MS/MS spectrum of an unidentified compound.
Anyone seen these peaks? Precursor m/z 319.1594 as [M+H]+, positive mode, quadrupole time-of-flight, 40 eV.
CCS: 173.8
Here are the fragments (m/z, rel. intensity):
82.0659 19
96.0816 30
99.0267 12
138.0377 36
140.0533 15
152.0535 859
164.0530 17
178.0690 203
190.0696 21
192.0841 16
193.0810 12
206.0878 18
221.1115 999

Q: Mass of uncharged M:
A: 318.1514
Q: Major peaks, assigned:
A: 221.1115 C12H17N2S+, 178.0690 C10H12NS+, 152.0535 C8H10NS+, 138.0377 C7H8NS+, 96.0816 C6H10N+
Q: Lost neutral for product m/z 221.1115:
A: C4H6N2O
Q: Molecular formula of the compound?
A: C16H22N4OS
Q: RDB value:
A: 8
Q: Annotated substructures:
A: tertiary amine, piperidine, thiazole
Q: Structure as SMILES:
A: CCc1nnc(CN2CCCC(c3nc4c(s3)CCC4)C2)o1
